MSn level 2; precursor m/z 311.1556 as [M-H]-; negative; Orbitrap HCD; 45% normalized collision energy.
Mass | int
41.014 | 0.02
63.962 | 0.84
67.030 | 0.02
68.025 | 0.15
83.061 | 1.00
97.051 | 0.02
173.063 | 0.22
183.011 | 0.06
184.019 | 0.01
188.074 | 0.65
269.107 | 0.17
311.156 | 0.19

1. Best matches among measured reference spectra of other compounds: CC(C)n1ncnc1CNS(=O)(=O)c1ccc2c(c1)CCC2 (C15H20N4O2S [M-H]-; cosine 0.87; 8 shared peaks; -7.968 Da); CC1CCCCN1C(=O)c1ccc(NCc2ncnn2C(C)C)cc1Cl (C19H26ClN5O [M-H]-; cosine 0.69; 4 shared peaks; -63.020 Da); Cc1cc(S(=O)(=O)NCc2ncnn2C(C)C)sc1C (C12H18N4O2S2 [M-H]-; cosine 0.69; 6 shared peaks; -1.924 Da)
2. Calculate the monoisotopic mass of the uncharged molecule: 312.1620
3. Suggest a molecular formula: C14H24N4O2S
4. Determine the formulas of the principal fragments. 183.011 C6H5N3O2S-
5. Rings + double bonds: 5
6. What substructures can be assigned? sulfonamide
7. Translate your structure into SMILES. CC(C)n1ncnc1CNS(=O)(=O)CC12CCC(CC1)C2
